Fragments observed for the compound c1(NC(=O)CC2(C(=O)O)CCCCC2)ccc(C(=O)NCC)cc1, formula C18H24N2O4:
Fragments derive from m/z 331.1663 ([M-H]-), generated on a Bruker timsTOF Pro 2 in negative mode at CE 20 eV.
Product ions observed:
92.0512=2% "C6H6N-" / 163.0873=100% "C9H11N2O-" / 167.0713=38% "C9H11O3-" / 287.1761=2% "C17H23N2O2-" / 313.1564=7% "C18H21N2O3-" /
331.1670=49% "C18H23N2O4-"
